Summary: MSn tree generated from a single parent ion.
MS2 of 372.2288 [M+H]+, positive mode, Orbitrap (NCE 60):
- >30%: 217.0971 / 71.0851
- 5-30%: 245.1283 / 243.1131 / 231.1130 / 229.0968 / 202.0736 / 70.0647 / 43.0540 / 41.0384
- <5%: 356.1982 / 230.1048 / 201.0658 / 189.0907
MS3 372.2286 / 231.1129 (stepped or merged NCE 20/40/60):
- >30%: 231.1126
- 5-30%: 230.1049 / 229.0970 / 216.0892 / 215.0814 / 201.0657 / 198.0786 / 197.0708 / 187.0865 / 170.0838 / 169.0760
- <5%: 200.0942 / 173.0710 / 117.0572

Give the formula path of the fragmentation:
C21H30N3O3+, minus C8H15NO gives C13H15N2O2+
formula: C21H29N3O3
smiles: CCC(CC)C(=O)N1CCCn2nc(-c3ccc(OC)c(OC)c3)cc2C1
name: 1-[2-(3,4-DIMETHOXYPHENYL)-4H,5H,6H,7H,8H-PYRAZOLO[1,5-A][1,4]DIAZEPIN-5-YL]-2-ETHYLBUTAN-1-ONE
